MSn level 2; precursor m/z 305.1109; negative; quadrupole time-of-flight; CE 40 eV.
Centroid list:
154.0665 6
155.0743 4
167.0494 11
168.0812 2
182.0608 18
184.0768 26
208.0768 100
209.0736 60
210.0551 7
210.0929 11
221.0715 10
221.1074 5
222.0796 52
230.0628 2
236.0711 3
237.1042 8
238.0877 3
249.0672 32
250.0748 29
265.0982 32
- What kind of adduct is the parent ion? [M-H]-
- Anyone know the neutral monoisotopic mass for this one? 306.1180
- Interpreted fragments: 265.0982 C16H13N2O2-, 250.0748 C15H10N2O2-, 249.0672 C15H9N2O2-, 222.0796 C14H10N2O-, 209.0736 C10H10FN2O2-, 184.0768 C12H10NO-, 182.0608 C12H8NO-, 167.0494 C12H7O-
- Peak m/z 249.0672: C15H9N2O2-
- Top-ranked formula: C16H16F2N2O2
- Rings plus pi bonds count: 9
- Anyone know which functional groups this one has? amide; benzene ring; pyridine
- SMILES: Cc1[nH]c(=O)c(C(=O)N(C)CC(F)F)cc1-c1ccccc1
